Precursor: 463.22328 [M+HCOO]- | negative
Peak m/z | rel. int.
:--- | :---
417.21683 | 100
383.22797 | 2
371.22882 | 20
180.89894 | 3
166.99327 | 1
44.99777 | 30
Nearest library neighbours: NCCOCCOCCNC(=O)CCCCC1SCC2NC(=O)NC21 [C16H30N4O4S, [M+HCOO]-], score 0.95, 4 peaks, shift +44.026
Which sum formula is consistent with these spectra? C18H34N4O5S
Which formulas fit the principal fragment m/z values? 417.21683 C18H33N4O5S-; 371.22882 C17H31N4O5-
Any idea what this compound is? Biotin-PEG3-Amine
Structural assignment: NCCOCCOCCOCCNC(=O)CCCCC1SCC2NC(=O)NC21
MS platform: Orbitrap ID-X
CE: 20% (normalized)
